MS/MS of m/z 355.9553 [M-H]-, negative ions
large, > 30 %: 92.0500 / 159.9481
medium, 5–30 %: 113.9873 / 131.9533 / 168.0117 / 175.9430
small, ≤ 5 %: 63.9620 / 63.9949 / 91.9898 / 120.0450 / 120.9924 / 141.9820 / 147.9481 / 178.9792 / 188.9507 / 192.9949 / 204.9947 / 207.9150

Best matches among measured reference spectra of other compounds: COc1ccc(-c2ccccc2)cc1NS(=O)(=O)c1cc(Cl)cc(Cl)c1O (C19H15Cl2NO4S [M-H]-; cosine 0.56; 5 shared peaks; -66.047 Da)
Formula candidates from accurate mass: C9H8FNO9S2 (+0.4 ppm), C13H9ClNO5PS (-0.5 ppm), C14H9Cl2NO4S (-1.0 ppm), C10HF2N5O6S (+2.8 ppm), C14H4F4NO2PS (-3.0 ppm); 49 CHNOPSFCl formulas within 5 ppm
Composition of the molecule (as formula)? C14H9Cl2NO4S
MS2 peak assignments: 168.0117 C7H6NO2S-, 120.0450 C7H6NO-, 92.0500 C6H6N-
Annotation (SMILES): c1ccc2c(c1)N(C(=O)c1cc(Cl)c(O)c(Cl)c1)CS2(=O)=O
Compound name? Dotinurad
Instrument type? Orbitrap ID-X
Collision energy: NCE 60%
